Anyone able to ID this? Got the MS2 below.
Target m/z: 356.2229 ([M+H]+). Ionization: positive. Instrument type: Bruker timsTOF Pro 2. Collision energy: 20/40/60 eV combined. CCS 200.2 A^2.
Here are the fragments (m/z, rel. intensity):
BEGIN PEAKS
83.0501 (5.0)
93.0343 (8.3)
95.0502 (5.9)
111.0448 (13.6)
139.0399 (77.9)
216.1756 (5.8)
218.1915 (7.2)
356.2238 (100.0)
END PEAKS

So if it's [M+H]+, the molecule itself is 356.2229 - 1.0073 = 355.2156 Da.
Of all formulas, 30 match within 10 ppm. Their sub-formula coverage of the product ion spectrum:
C15H29N7OS +0.5 ppm, 100%
C19H30FNO4 -0.7 ppm, 100%
C22H29NO3 +2.5 ppm, 100%
C17H30ClN5O +4.9 ppm, 100%
Result: C22H29NO3 (+2.5 ppm, RDBE 9). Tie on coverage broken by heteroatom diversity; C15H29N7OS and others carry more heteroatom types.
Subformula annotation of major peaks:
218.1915 C15H24N+, loss of C7H6O3
139.0399 C7H7O3+, loss of C15H23N
111.0448 C6H7O2+, loss of C16H23NO
95.0502 C6H7O+, loss of C16H23NO2
93.0343 C6H5O+, loss of C16H25NO2
Structural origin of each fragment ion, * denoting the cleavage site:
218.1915 *N1CCC(Cc2ccc(C(C)C)cc2)CC1
139.0399 *Cc1cc(C)c(C(=O)O)o1
111.0448 *C(=O)c1oc(*)cc1C
95.0502 *Cc1cc(C)c(*)o1
Which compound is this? 3-methyl-5-[(4-{[4-(propan-2-yl)phenyl]methyl}piperidin-1-yl)methyl]furan-2-carboxylic acid, C22H29NO3, SMILES Cc1cc(CN2CCC(Cc3ccc(C(C)C)cc3)CC2)oc1C(=O)O.
